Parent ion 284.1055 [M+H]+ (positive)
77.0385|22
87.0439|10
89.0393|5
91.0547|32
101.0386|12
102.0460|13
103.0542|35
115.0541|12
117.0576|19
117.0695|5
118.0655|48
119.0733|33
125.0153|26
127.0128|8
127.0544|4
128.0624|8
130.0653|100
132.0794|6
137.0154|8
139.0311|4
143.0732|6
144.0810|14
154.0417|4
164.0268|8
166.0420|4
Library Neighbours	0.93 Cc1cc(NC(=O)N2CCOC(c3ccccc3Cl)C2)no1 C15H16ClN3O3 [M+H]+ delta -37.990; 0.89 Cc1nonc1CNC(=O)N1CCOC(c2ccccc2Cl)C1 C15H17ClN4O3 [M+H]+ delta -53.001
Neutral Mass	283.0975
Candidate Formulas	C13H10FN7 (+0.2 ppm), C9H15F2N3O5 (+0.9 ppm), C11H19ClFNO4 (-1.6 ppm), C14H18ClNO3 (+2.5 ppm), C10H22NO4PS (-8.8 ppm); 31 CHNOPSFCl formulas within 10 ppm
Formula	C14H18ClNO3
Diagnostic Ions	125.0153 = chlorobenzyl, 91.0547 = benzyl/tropylium, 77.0385 = phenyl
Smiles	O=C(O)CCCN1CCOC(c2ccccc2Cl)C1
Instrument	Bruker timsTOF Pro 2
Collision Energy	60 eV
Ccs	161.8
